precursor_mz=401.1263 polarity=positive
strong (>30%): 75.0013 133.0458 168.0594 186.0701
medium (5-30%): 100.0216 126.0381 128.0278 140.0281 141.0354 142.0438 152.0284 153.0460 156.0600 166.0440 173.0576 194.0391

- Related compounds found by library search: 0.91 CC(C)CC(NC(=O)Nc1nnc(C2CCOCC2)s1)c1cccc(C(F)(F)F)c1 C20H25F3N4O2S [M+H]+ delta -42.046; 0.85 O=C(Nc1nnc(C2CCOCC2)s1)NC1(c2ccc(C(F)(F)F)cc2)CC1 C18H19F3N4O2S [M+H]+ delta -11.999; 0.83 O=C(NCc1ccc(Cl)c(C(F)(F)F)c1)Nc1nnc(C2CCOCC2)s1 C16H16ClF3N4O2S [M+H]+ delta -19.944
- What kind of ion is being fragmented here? [M+H]+
- Deduce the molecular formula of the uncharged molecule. C17H19F3N4O2S
- Key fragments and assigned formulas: 173.0576 C9H8F3+; 168.0594 C7H10N3S+; 142.0438 C5H8N3S+; 140.0281 C5H6N3S+; 128.0278 C4H6N3S+
- Key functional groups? urea, benzene ring, trifluoromethyl
- SMILES: CC(NC(=O)Nc1nnc(C2CCOCC2)s1)c1cccc(C(F)(F)F)c1
- MS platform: Bruker timsTOF Pro 2
- Collision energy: 60 eV
- CCS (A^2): 194.4
